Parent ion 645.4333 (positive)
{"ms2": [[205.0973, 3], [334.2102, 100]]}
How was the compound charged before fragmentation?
[2M+Na]+
Formula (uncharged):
C16H29N3O3
Assign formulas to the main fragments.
334.2102 C16H29N3NaO3+
Output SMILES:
CC(=O)N1CCCC(CNC(=O)NC2CCC(CO)CC2)C1
Instrument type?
Bruker timsTOF Pro 2
Energy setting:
20/40/60 eV combined
